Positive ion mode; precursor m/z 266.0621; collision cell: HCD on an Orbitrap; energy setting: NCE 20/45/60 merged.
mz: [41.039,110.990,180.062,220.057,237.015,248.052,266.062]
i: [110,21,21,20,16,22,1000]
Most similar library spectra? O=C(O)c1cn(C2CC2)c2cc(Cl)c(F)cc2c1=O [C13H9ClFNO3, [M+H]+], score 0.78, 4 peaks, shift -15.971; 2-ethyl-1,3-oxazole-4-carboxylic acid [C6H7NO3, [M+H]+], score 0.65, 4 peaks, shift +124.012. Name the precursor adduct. [M+H]+. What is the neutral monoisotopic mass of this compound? 265.0550. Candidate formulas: C13H9F2NO3 (-0.9 ppm), C7H10F2N5O2P (+3.0 ppm), C10H16ClNO3S (+3.3 ppm), C16H8FNO2 (+3.5 ppm), C16H11NOS (-4.9 ppm); 18 CHNOPSFCl formulas within 5 ppm. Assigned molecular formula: C13H9F2NO3. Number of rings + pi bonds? 9. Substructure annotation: carboxylic acid, benzene ring, pyridine, aryl fluoride. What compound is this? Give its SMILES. C(=O)(O)c1cn(C2CC2)c2cc(F)c(F)cc2c1=O.
